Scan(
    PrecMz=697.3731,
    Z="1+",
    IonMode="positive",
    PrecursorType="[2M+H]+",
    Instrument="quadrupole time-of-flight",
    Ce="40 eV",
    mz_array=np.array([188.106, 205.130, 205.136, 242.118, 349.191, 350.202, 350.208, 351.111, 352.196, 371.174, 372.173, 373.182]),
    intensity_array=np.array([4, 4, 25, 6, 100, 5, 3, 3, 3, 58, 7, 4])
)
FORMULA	C22H24N2O2
PRECURSOR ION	C44H49N4O4+
FRAGMENTS	349.191 C22H25N2O2+, 242.118 C15H16NO2+, 188.106 C12H14NO+
GROUPS	amide; benzene ring; pyrrolidine
SMILES	CN(C(=O)C1CCN(C(=O)C2CC2c2ccccc2)C1)c1ccccc1
NAME	N-methyl-N-phenyl-1-(2-phenylcyclopropanecarbonyl)pyrrolidine-3-carboxamide
